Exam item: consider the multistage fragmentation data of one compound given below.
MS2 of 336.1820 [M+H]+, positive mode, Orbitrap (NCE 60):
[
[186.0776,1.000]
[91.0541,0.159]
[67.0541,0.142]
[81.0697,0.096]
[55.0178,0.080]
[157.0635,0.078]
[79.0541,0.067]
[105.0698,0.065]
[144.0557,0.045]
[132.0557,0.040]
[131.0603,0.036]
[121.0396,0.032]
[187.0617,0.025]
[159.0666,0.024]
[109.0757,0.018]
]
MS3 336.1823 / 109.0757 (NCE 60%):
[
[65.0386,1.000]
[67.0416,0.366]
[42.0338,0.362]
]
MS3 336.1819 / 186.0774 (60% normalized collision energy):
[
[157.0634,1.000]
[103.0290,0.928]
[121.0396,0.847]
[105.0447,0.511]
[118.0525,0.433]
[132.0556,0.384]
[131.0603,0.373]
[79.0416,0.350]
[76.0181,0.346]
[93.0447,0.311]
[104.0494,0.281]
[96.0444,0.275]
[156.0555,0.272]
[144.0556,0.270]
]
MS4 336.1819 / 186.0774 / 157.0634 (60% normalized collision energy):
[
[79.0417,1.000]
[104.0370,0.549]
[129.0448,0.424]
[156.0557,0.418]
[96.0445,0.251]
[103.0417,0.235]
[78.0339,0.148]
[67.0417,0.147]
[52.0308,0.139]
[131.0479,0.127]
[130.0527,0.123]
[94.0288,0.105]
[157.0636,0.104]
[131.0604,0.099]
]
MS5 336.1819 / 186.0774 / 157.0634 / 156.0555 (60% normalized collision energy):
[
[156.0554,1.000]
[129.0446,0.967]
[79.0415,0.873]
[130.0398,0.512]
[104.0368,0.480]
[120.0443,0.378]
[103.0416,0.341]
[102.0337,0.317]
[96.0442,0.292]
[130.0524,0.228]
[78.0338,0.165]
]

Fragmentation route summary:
C19H22N5O+, minus C13H13N3O gives C6H9N2+
C19H22N5O+, minus C10H14O gives C9H8N5+, minus HN2 gives C9H7N3+, minus H gives C9H6N3+
1. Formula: C19H21N5O
2. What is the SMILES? C1CCCCC1C1CC1c1nc(-c2cccnc2-n2cccn2)no1
